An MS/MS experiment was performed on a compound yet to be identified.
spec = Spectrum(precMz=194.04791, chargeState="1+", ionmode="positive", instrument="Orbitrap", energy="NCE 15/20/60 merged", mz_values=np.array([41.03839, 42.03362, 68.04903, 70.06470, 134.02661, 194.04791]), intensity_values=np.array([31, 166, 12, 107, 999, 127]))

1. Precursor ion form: [M+H]+
2. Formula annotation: C6H11NO4S
3. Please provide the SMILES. O=C(O)CCN1CCCS1(=O)=O
